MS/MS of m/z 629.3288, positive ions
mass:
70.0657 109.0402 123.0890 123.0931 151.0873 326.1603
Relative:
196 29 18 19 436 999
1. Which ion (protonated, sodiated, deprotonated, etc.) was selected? [2M+Na]+
2. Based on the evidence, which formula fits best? C15H21N5O2
3. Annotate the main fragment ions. 151.0873 C8H11N2O+, 70.0657 C4H8N+
4. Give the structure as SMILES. Cc1nc(C2CCCN2C(=O)Cc2ccn(C(C)C)n2)no1
5. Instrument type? Bruker timsTOF Pro 2
6. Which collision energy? 60 eV
7. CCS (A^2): 234.4
